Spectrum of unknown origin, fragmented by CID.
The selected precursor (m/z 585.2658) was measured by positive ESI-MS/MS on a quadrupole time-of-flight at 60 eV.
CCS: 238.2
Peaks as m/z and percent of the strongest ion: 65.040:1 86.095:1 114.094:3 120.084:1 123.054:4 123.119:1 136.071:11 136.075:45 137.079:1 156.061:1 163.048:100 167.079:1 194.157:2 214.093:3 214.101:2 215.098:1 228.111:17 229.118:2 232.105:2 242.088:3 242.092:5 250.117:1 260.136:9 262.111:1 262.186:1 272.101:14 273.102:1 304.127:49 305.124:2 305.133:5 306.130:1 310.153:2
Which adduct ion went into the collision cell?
[2M+Na]+
Assigned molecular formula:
C13H19N3O4
Can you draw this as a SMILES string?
COCC1(C(=O)O)CCCN1C(=O)c1cc(C)n(C)n1
